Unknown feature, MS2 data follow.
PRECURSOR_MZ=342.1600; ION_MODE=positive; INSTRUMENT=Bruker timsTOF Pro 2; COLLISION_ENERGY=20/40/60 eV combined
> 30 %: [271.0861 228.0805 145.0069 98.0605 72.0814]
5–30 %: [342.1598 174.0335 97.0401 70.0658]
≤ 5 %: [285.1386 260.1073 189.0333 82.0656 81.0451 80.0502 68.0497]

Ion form [M+H]+; neutral M computed as 342.1600 - 1.0073 = 341.1527.
Accurate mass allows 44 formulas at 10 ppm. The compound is C14H23N5O3S (+1.7 ppm, 6 rings plus double bonds).
Main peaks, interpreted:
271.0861 C10H15N4O3S+, loss of C4H9N
228.0805 C9H14N3O2S+, loss of C5H10N2O
174.0335 C5H8N3O2S+, loss of C9H16N2O
145.0069 C4H5N2O2S+, loss of C10H19N3O
98.0605 C5H8NO+, loss of C9H16N4O2S
72.0814 C4H10N+, loss of C10H14N4O3S
70.0658 C4H8N+, loss of C10H16N4O3S
The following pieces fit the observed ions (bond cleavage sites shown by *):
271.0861 *C(=O)NC1CCN(S(=O)(=O)c2cnn(C)c2)CC1
228.0805 *C1CCN(S(=O)(=O)c2cnn(C)c2)CC1
145.0069 *S(=O)(=O)c1cnn(C)c1
98.0605 *C(=O)N(C)CC=C
This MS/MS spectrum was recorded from C=CCN(C)C(=O)NC1CCN(S(=O)(=O)c2cnn(C)c2)CC1, which has the formula C14H23N5O3S.
